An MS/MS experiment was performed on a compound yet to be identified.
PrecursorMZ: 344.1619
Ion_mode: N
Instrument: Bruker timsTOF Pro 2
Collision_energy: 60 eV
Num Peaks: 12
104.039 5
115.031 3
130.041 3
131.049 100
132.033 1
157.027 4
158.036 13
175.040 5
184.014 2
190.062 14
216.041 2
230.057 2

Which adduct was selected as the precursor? [M-H]-
Anyone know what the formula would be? C18H23N3O4
SMILES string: c1cc(NC(=O)CC2CCOC(CC)C2)cc2c(C(=O)OC)cnn12
